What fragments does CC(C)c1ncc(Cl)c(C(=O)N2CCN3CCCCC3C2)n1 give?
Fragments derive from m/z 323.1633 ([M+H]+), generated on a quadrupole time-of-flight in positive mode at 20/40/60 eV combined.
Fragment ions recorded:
323.1638:100 "C16H24ClN4O+"
226.0751:16 "C10H13ClN3O+"
280.1215:15 "C14H19ClN3O+"
112.9908:13 "C4H2ClN2+"
155.0376:12 "C7H8ClN2+"
182.0484:7 "C8H9ClN3+"
98.0963:5 "C6H12N+"
138.1155:5 "C8H14N2+"
139.1218:5 "C8H15N2+"
167.1187:5 "C9H15N2O+"
321.1485:2
